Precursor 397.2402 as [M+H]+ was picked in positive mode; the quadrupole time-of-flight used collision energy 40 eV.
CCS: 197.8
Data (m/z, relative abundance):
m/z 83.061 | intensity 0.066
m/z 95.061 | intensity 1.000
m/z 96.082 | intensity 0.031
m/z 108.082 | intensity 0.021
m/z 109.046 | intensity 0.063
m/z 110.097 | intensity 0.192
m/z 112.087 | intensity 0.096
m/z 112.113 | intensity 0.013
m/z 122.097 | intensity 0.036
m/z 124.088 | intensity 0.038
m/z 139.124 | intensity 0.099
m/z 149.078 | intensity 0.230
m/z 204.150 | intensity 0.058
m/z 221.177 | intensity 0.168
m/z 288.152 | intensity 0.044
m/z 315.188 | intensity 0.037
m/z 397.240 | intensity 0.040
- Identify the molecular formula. C23H29FN4O
- Annotation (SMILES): Cn1ccnc1CN(C(=O)C1CC(c2ccc(F)cc2)C1)C1CC12CCNCC2
